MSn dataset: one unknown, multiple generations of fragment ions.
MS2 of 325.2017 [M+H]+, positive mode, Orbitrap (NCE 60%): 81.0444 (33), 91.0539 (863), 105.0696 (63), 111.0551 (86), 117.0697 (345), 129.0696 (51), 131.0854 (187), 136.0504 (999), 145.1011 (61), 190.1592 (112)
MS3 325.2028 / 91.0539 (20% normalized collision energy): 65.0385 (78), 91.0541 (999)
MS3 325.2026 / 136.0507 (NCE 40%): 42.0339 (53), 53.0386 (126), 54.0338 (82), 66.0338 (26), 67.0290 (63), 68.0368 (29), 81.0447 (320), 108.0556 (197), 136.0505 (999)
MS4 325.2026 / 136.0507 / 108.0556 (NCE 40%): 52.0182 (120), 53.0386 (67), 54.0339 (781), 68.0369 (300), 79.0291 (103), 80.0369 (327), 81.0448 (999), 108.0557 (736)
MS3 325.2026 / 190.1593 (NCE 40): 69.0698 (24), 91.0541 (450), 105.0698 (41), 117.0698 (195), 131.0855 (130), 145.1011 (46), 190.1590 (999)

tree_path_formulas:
C19H25N4O+, minus C12H18N4O gives C7H7+
C19H25N4O+, minus C13H19N gives C6H6N3O+, minus CO gives C5H6N3+
C19H25N4O+, minus C6H5N3O gives C13H20N+
Formula: C19H24N4O
Smiles: C1CC(CCc2ccccc2)CCN1C(=O)Nc1ccnnc1C
Name: N-(3-methylpyridazin-4-yl)-4-(2-phenylethyl)piperidine-1-carboxamide
